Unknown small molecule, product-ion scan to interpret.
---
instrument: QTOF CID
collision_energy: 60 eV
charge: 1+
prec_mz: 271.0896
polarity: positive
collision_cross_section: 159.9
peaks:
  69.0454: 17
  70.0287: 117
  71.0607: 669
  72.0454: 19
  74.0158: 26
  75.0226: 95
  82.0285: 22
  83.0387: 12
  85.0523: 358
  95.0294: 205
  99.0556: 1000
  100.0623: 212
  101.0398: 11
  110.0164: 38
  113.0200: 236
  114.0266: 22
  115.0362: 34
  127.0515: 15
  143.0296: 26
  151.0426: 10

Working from [M+H]+: M = 271.0896 - 1.0073 = 270.0823 Da.
Formula: C12H12F2N2O3, +2.7 ppm, RDBE 7 (one of 28 candidates at 10 ppm).
Reading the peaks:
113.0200 C6H3F2+, loss of C6H10N2O3
99.0556 C4H7N2O+, loss of C8H6F2O2
95.0294 C6H4F+, loss of C6H9FN2O3
85.0523 C4H7NO+, loss of C8H6F2NO2
75.0226 C6H3+, loss of C6H10F2N2O3
71.0607 C3H7N2+, loss of C9H6F2O3
70.0287 C3H4NO+, loss of C9H9F2NO2
Give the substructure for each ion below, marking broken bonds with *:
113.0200 *c1ccc(F)cc1F
99.0556 *N1CCNC(=O)C1
85.0523 *CCNC(=O)C*
Match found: C12H12F2N2O3 / O=C1CN(C(=O)COc2ccc(F)cc2F)CCN1
